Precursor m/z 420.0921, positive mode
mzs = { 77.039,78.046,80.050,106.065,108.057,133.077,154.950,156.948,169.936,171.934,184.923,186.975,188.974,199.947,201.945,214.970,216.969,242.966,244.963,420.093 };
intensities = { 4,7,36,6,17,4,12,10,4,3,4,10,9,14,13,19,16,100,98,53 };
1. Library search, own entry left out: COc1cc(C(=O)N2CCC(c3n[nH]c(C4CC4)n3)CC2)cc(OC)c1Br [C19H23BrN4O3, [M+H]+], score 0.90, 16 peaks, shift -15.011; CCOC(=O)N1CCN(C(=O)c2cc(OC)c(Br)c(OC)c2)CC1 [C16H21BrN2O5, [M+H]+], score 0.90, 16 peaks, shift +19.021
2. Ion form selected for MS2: [M+H]+
3. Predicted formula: C19H22BrN3O3
4. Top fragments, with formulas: 242.966 C9H8BrO3+; 214.970 C8H8BrO2+; 80.050 C5H6N+
5. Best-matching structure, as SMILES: COc1cc(C(=O)N2CCN(Cc3ccncc3)CC2)cc(OC)c1Br
6. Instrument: Bruker timsTOF Pro 2
7. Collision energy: stepped 20/40/60 eV
8. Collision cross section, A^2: 208.7
